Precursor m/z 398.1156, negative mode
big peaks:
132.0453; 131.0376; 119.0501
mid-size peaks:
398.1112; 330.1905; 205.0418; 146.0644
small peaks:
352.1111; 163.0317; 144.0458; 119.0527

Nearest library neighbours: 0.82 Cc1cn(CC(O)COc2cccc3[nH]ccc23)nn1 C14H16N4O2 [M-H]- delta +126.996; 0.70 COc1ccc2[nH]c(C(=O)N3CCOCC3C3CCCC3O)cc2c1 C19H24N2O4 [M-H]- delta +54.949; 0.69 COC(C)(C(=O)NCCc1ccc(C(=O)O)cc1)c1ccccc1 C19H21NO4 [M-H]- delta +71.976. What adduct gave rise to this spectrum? [M+HCOO]-. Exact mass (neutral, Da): 353.1176. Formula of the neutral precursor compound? C19H16FN3O3. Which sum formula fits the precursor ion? C20H17FN3O5-. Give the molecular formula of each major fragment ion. 352.1111 C19H15FN3O3-; 205.0418 C10H6FN2O2-; 163.0317 C8H4FN2O-; 132.0453 C8H6NO-; 131.0376 C8H5NO-; 119.0501 C8H7O-. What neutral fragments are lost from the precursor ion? CH2O2 (formic acid from the adduct) to 352.1111. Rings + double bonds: 13. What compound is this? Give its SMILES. N#CCc1ccc(OCC(O)Cn2cnc3cc(F)ccc3c2=O)cc1. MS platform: Bruker timsTOF Pro 2. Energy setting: 20/40/60 eV combined. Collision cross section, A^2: 196.4.
